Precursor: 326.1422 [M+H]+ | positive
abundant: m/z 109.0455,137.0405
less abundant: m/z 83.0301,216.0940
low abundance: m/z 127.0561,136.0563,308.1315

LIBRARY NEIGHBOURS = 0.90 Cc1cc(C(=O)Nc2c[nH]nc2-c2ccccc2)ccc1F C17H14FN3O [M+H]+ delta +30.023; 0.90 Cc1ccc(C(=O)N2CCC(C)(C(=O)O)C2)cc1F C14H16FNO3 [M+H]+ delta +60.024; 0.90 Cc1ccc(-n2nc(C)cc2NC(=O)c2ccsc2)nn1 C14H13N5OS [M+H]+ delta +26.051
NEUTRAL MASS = 325.1339
FORMULA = C17H16FN5O
GROUPS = amide, benzene ring, pyrazole, aryl fluoride
SMILES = Cc1cc(F)cc(C(=O)Nc2cc(C)nn2-c2ccc(C)nn2)c1
INSTRUMENT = Bruker timsTOF Pro 2
COLLISION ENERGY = 40 eV
CCS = 179.7
